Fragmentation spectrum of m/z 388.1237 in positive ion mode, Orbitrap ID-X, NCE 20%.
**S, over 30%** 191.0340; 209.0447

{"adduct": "[M+NH4]+", "formula": "C16H18O10", "fragments": "209.0447 C10H9O5+; 191.0340 C10H7O4+", "groups": "carboxylic acid, alcohol, glycoside, benzene ring", "smiles": "O=C(O)C=Cc1cc2c(cc1OC1OC(CO)C(O)C(O)C1O)OCO2", "name": "Thyrsifloside"}
